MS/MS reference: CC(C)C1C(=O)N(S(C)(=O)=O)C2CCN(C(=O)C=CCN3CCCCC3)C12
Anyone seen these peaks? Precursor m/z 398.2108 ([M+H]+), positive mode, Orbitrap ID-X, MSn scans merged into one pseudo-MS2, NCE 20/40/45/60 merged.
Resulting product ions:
big peaks (30-100%): 53.0387 [C4H5+] 68.0495 [C4H6N+] 96.0445 [C5H6NO+] 124.1122 [C8H14N+] 152.1072 [C9H14NO+] 192.1386 [C12H18NO+]
mid-size peaks (5-30%): 41.0387 [C3H5+] 67.0542 [C5H7+] 69.0335 [C4H5O+] 84.0444 [C4H6NO+] 84.0808 [C5H10N+] 98.0965 [C6H12N+] 134.0966 [C9H12N+] 235.1447 [C13H19N2O2+] 313.1225 [C14H21N2O4S+] 398.2113 [C19H32N3O4S+]
